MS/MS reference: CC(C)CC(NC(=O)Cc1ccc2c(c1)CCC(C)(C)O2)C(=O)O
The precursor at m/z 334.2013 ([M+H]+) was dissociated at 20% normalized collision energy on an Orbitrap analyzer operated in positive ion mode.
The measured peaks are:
m/z: 86.096 132.102 175.112 288.196 334.201
norm. int.: 49 100 74 14 13
annotation: [C5H12N+] [C6H14NO2+] [C12H15O+] [C18H26NO2+] [C19H28NO4+]
